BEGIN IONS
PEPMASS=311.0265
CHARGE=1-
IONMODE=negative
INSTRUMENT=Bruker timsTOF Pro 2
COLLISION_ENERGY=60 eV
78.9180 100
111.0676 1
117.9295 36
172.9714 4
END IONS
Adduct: [M-H]-
Neutral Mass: 312.0334
Formula: C10H13BrN6O
Precursor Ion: C10H12BrN6O-
Fragments: 172.9714 C5H6BrN2-, 78.9180 Br-
Smiles: CCc1n[nH]c(C(=O)N(C)Cc2nnc[nH]2)c1Br
